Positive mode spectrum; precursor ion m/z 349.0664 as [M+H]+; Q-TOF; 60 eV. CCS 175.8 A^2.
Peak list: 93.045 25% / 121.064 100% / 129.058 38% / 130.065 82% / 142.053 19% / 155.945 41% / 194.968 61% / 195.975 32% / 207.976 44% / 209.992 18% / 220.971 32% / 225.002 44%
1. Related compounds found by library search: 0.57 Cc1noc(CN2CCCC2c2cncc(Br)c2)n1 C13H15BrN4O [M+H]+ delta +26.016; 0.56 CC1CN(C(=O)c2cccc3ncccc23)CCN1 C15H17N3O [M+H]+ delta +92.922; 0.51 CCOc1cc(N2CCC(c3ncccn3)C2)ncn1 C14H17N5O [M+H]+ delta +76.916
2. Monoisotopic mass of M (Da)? 348.0586
3. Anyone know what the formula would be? C15H17BrN4O
4. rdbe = 9
5. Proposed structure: COCc1cc(N2CCCC2c2cncc(Br)c2)ncn1
